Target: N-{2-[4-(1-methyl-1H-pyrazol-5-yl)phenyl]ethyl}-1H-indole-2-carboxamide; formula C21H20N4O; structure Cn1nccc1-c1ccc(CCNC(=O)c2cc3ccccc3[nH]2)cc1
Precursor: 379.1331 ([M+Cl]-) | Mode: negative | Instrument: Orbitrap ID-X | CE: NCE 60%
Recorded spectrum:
- TALL (over 30%): 159.0555 [C9H7N2O-], 41.9980 [CNO-], 116.0499 [C8H6N-], 171.0917 [C11H11N2-]
- MEDIUM (5 to 30%): 148.0092, 117.0453, 156.0688 [C10H8N2-]
